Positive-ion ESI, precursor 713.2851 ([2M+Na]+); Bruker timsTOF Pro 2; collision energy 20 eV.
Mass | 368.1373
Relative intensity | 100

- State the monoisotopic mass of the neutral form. 345.1477
- Which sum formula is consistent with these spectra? C21H19N3O2
- Can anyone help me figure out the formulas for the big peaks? 368.1373 C21H19N3NaO2+
